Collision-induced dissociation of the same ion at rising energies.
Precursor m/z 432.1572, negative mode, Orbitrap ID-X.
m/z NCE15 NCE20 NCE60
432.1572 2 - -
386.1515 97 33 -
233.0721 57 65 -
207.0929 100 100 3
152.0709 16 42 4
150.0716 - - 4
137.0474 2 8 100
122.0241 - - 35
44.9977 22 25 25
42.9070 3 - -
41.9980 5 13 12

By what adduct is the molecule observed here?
[M+HCOO]-
Formula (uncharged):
C20H22FN3O4
Structure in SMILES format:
COc1cccc(NC(=O)NCC2CC(=O)N(c3ccc(F)cc3)C2)c1OC
